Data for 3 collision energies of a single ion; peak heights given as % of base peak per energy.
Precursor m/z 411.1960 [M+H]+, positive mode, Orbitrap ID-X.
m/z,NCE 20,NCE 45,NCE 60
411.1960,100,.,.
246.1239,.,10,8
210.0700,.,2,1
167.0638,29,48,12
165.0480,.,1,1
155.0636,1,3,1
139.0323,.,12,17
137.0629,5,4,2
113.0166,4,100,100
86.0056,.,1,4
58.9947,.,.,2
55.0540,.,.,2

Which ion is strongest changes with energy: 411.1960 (C21H27N6OS+) at the low end, 113.0166 (C4H5N2S+) at the high end.
1. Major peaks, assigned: 167.0638 C8H11N2S+, 139.0323 C6H7N2S+, 113.0166 C4H5N2S+
2. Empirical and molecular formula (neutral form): C21H26N6OS
3. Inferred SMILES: Cc1nc(C(=O)NC2CCN(c3nccs3)CC2)nn1-c1ccccc1C(C)C
